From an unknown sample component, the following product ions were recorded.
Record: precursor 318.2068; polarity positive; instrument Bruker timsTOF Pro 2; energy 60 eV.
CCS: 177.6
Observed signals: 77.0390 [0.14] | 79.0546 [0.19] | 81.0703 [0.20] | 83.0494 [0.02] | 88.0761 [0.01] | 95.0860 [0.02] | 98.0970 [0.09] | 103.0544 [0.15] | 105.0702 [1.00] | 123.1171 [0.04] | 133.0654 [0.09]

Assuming [M+H]+, subtracting the adduct gives 318.2068 - 1.0073 = 317.1995 Da for the neutral.
Taking C19H27NO3 from the 13 candidates at 10 ppm (+1.4 ppm error, RDBE 7).
Annotated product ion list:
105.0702 C8H9+, loss of C11H19NO3
103.0544 C8H7+, loss of C11H21NO3
81.0703 C6H9+, loss of C13H19NO3
79.0546 C6H7+, loss of C13H21NO3
77.0390 C6H5+, loss of C13H23NO3; phenyl
Give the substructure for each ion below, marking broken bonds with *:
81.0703 *C1CCC(*)CC1
77.0390 *c1ccccc1*
Taken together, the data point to CC1Oc2ccccc2C1NC(=O)C(C)(C)C1CCC(O)CC1 (C19H27NO3).
Remember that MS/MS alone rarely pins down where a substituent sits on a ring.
